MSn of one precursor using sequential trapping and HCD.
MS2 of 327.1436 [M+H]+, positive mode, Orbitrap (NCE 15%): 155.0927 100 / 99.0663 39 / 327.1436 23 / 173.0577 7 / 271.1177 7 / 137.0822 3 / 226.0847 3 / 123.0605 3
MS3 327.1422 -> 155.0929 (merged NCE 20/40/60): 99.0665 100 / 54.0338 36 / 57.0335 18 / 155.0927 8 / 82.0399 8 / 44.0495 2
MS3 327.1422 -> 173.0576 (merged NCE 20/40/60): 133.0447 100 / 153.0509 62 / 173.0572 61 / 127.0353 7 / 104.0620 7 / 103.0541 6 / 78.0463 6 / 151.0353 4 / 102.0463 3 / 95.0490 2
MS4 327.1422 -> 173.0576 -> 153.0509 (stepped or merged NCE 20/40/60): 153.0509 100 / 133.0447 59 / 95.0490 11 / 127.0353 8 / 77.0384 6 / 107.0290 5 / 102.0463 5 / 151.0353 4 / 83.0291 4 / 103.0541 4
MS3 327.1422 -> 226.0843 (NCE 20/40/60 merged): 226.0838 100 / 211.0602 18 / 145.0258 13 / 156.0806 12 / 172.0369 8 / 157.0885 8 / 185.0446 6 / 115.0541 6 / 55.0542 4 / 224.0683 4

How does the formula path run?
C15H18F3N4O+ -(C9H7F3)-> C6H11N4O+
C15H18F3N4O+ -(C6H10N4O)-> C9H8F3+ -(FH)-> C9H7F2+
Which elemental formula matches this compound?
C15H17F3N4O
Give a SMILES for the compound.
CCC(=O)NCc1cn(C(C)c2ccc(C(F)(F)F)cc2)nn1
